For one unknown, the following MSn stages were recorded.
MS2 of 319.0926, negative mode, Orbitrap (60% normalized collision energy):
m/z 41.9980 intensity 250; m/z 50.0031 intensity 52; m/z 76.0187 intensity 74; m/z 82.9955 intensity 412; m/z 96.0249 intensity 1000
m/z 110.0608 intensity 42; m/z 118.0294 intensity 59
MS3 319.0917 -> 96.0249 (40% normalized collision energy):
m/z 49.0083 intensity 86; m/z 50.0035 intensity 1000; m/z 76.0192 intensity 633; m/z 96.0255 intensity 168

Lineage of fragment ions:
C16H16FN2O2S- -(C11H13NO2S)-> C5H3FN-
1. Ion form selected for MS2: [M-H]-
2. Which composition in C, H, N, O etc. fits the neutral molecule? C16H17FN2O2S
3. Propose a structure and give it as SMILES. O=C(NC(c1cccs1)C1CCOCC1)c1cncc(F)c1
